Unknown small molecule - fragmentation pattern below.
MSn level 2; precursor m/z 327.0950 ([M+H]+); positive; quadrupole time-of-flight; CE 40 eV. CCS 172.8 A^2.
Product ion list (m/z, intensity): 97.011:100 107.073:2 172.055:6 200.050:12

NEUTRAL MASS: 326.0871
PRECURSOR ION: C13H19N4O2S2+
FRAGMENTS: 200.050 C7H10N3O2S+; 172.055 C6H10N3OS+; 97.011 C5H5S+
FORMULA: C13H18N4O2S2
RDBE: 7
GROUPS: amide, methoxy, thioether, thiophene
SMILES: n1(CCOC)cnnc1SCC(=O)N(C)Cc1cccs1
NAME: 2-{[4-(2-methoxyethyl)-4H-1,2,4-triazol-3-yl]sulfanyl}-N-methyl-N-[(thiophen-2-yl)methyl]acetamide
